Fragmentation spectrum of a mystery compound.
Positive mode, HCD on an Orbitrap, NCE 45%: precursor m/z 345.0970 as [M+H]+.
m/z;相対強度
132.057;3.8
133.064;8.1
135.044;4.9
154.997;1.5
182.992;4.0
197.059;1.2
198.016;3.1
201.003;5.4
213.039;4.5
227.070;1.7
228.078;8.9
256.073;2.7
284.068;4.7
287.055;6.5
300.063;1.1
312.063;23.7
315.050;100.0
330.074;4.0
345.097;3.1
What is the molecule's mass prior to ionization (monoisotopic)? 344.0896
PRECURSOR_FORMULA: C18H17O7+
Formula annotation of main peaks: 315.050 C16H11O7+, 312.063 C17H12O6+, 287.055 C15H11O6+
Fragment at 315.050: C16H11O7+
Loss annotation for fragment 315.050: C2H6
Molecular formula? C18H16O7
Degree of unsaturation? 11
Is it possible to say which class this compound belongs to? Flavonoids / O-methylated flavonoids
Natural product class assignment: Shikimates and Phenylpropanoids / Flavonoids / Flavones
Functional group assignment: phenol, methoxy, benzene ring
What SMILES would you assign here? COc1ccc(-c2cc(=O)c3c(O)c(OC)c(O)c(OC)c3o2)cc1
What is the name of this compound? Nevadensin
